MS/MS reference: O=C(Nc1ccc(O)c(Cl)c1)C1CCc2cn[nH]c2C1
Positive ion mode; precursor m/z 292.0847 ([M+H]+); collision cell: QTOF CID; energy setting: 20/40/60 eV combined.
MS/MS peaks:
77.039; 5 / 80.050; 2 / 81.046; 4 / 94.066; 16 / 104.050; 2 / 121.076; 100 / 149.071; 9 / 292.085; 10
Collision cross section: 175.8
